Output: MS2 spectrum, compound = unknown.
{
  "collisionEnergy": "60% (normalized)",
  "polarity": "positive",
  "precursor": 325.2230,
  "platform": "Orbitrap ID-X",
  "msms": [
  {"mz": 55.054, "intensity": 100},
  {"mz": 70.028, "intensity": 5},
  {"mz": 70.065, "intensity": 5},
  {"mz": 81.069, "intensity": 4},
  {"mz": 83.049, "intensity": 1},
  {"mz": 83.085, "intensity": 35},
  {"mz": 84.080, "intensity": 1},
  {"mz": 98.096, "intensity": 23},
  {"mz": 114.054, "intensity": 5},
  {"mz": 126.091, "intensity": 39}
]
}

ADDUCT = [M+H]+
NEUTRAL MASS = 324.2161
PRECURSOR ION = C16H29N4O3+
FRAGMENTS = 126.091 C7H12NO+, 83.085 C6H11+, 55.054 C4H7+
FORMULA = C16H28N4O3
RDBE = 5
GROUPS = urea; piperazine; morpholine
SMILES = C1CN(C(=O)N2CCN(C(=O)N3CCCCCC3)CC2)CCO1
